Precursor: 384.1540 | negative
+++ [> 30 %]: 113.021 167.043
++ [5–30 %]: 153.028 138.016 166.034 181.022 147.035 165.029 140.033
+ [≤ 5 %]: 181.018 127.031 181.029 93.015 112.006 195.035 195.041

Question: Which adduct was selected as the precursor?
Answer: [M-H]-
Question: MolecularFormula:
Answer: C21H21F2N3O2
Question: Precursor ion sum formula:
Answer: C21H20F2N3O2-
Question: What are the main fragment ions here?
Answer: 167.043 C8H5F2N2-, 166.034 C8H4F2N2-, 153.028 C7H3F2N2-
Question: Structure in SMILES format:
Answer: Cc1cc(C)c(CCNC(=O)Cn2c(=O)cnc3cc(F)c(F)cc32)c(C)c1
Question: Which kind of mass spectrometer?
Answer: Bruker timsTOF Pro 2
Question: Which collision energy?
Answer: 60 eV
Question: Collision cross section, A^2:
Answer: 186.7
